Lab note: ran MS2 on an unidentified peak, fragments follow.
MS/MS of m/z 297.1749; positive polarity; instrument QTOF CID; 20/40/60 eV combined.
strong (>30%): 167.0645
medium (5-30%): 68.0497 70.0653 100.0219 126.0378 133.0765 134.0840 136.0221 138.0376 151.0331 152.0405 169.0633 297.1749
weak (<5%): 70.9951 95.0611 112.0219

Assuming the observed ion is [M+H]+, M is 297.1749 - 1.0073 = 296.1676 Da.
Entry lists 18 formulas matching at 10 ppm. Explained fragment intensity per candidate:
C14H24N4OS +1.8 ppm, 97%
C13H26ClFN2O2 +3.2 ppm, 61%
C12H26FN2O3P +3.8 ppm, 64%
C19H21FN2 -4.2 ppm, 18%
C16H25ClN2O +7.0 ppm, 18%
A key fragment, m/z 100.0219, matches C4H6NS+ derived from C14H24N4OS and has no counterpart in C12H26FN2O3P.
Top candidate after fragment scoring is C14H24N4OS at +1.8 ppm with RDBE 5.
Fragments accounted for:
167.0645 C8H11N2S+, loss of C6H14N2O
152.0405 C7H8N2S+, loss of C7H17N2O
151.0331 C7H7N2S+, loss of C7H18N2O
138.0376 C7H8NS+, loss of C7H17N3O
136.0221 C7H6NS+, loss of C7H19N3O
112.0219 C5H6NS+, loss of C9H19N3O
100.0219 C4H6NS+, loss of C10H19N3O
70.0653 C4H8N+, loss of C10H17N3OS
68.0497 C4H6N+, loss of C10H19N3OS
Pieces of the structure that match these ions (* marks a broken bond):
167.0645 *Cc1csc(N(C)C2CC2)n1
152.0405 *c1csc(N(C)C2CC2)n1
151.0331 *c1csc(N(C)C2CC2)n1
100.0219 *Cc1csc(*)n1
The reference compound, CC(C)CN(CC(N)=O)Cc1csc(N(C)C2CC2)n1, has the formula C14H24N4OS.
